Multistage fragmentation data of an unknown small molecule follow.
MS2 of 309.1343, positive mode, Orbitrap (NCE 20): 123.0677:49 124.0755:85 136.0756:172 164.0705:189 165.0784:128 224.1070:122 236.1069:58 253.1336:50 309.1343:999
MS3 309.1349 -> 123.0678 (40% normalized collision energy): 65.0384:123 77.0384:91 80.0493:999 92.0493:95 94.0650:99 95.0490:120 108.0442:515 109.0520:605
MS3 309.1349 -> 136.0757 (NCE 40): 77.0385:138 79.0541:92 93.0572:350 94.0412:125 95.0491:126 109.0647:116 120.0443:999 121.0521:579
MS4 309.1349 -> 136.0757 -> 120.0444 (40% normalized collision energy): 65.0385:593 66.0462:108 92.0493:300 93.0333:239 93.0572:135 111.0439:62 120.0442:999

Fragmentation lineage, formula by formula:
C17H17N4O2+ -(C10H8N3O)-> C7H9NO+
C17H17N4O2+ -(C9H7N3O)-> C8H10NO+ -(CH4)-> C7H6NO+
- Give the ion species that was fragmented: [M+H]+
- Determine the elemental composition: C17H16N4O2
- Tentative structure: COc1ccccc1NC(=O)Cn1cc(-c2ccccc2)nn1
